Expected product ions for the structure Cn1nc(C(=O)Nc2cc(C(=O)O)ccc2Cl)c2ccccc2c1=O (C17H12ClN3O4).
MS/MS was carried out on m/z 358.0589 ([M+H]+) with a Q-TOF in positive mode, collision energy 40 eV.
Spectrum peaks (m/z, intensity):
strong (>30%): 130.0290 [C8H4NO+] 159.0557 [C9H7N2O+]
medium (5-30%): 187.0505 [C10H7N2O2+] 131.0610 [C8H7N2+] 170.0005 [C7H5ClNO2+] 304.0713 [C17H10N3O3+] 102.0338 90.0335 [C6H4N+] 276.0780 [C16H10N3O2+]
weak (<5%): 197.9961 [C8H5ClNO3+] 161.0709 [C9H9N2O+]
